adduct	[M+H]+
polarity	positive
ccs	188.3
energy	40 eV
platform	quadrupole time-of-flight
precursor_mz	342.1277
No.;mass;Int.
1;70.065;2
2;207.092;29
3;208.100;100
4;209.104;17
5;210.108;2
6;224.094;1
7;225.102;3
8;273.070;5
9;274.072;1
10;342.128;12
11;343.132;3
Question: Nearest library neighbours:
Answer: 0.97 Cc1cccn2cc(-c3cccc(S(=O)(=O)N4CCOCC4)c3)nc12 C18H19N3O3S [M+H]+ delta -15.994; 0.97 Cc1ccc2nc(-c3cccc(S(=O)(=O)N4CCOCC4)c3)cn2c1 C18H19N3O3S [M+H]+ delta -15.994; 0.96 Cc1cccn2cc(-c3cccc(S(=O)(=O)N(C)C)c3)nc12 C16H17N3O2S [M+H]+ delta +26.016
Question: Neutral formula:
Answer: C18H19N3O2S
Question: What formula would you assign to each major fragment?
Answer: 273.070 C14H13N2O2S+, 208.100 C14H12N2+, 207.092 C14H11N2+
Question: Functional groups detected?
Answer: sulfonamide, benzene ring, pyridine, pyrrolidine, imidazole
Question: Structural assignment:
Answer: Cc1ccc2nc(-c3cccc(S(=O)(=O)N4CCCC4)c3)cn2c1
Question: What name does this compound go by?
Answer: 1-(3-{6-methylimidazo[1,2-a]pyridin-2-yl}benzenesulfonyl)pyrrolidine
